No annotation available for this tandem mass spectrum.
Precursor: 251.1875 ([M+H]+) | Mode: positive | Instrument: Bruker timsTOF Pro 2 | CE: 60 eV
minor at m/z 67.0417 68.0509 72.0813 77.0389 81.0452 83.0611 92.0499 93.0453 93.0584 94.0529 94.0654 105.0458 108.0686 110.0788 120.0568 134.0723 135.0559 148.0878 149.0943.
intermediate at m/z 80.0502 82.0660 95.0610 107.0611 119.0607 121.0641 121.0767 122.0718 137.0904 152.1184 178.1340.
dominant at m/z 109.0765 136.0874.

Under [M+H]+, neutral M equals 251.1875 - 1.0073 = 250.1802 Da.
How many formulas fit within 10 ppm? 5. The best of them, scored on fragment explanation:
C10H23FN4O2 -1.1 ppm, 1%
C11H27N2O2P -3.2 ppm, 2%
C13H22N4O +3.4 ppm, 95%
C12H27ClN2O -3.9 ppm, 1%
Top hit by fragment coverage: C13H22N4O [+3.4 ppm, RDBE 5]
Subformula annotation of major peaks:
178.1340 C10H16N3+, loss of C3H7NO
152.1184 C8H14N3+, loss of C5H9NO
136.0874 C7H10N3+, loss of C6H13NO
109.0765 C6H9N2+, loss of C7H14N2O
82.0660 C5H8N+, loss of C8H15N3O
Substructure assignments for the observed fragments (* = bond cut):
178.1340 *C1c2cnn(C)c2CCN1CCC
152.1184 *CN1CCc2c(cnn2C)C1*
136.0874 *C1c2cnn(C)c2CCN1*
109.0765 *CCc1c(*)cnn1C
Answer: C13H22N4O, c12cnn(C)c1CCN(CCC)C2C(=O)N(C)C
This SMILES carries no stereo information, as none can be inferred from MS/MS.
